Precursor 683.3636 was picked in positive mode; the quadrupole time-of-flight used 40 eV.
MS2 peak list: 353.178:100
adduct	[2M+Na]+
neutral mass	330.1867
formula	C15H24F2N4O2
